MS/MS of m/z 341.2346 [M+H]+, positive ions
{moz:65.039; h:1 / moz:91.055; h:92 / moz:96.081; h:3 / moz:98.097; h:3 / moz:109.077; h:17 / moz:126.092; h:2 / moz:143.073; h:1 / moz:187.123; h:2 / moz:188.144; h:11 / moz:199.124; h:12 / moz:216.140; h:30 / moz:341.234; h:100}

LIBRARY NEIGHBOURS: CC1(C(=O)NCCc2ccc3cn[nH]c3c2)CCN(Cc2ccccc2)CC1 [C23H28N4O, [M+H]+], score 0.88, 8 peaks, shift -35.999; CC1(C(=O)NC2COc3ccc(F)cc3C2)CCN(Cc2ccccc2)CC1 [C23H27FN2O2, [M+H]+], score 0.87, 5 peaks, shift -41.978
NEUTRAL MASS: 340.2263
FORMULA: C20H28N4O
DIAGNOSTIC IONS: 91.055 = benzyl/tropylium
SMILES: Cc1cc(CNC(=O)C2(C)CCN(Cc3ccccc3)CC2)n(C)n1
INSTRUMENT: Bruker timsTOF Pro 2
COLLISION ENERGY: stepped 20/40/60 eV
CCS: 185.2
